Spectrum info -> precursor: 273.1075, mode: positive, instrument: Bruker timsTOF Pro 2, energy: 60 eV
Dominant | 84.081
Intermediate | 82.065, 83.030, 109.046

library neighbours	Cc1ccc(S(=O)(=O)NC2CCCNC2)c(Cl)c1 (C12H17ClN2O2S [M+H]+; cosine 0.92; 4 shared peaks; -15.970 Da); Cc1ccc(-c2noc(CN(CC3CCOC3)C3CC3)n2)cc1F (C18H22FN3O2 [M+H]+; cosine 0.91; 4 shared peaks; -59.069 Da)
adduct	[M+H]+
formula	C12H17FN2O2S
fragments	109.046 C7H6F+, 84.081 C5H10N+, 82.065 C5H8N+
diagnostic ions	109.046 = fluorobenzyl, 84.081 = tetrahydropyridinium (piperidine type)
smiles	Cc1c(F)cccc1S(=O)(=O)NC1CCCNC1
